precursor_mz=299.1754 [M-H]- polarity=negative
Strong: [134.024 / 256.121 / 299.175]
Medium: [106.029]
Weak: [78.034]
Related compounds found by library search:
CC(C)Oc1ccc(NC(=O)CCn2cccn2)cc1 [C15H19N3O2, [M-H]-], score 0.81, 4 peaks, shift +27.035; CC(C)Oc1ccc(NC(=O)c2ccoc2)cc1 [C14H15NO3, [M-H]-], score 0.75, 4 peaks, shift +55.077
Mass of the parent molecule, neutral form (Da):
300.1838
Possible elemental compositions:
C11H21FN8O (+1.5 ppm), C15H28ClF3 (-1.6 ppm), C8H22F2N8O2 (-2.3 ppm), C18H24N2O2 (-3.7 ppm); 9 CHNOPSFCl formulas within 5 ppm
Formula:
C18H24N2O2
Detected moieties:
amide; benzene ring
SMILES:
CC(C)Oc1ccc(NC(=O)C(C(C)C)n2cccc2)cc1
Substance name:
N-(4-isopropoxyphenyl)-3-methyl-2-(1H-pyrrol-1-yl)butanamide
Which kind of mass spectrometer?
Orbitrap ID-X
Collision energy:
NCE 20/30/60 merged
